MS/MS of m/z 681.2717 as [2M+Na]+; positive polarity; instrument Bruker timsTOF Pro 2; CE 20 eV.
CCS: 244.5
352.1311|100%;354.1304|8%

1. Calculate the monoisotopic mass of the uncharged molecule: 329.1409
2. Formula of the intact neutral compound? C14H23N3O4S
